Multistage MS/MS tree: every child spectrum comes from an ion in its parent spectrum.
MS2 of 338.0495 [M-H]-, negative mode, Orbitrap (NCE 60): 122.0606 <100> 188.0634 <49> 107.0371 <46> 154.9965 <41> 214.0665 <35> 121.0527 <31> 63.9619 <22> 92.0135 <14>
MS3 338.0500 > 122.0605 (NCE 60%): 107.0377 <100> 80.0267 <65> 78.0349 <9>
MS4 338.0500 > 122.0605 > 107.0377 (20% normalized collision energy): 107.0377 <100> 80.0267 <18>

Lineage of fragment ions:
C15H13FNO5S- -(C8H5FO4S)-> C7H8NO- -(CH3)-> C6H5NO-
- Which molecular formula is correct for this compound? C15H14FNO5S
- What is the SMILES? COc1cc(NS(=O)(=O)c2cc(F)ccc2C)ccc1C(=O)O
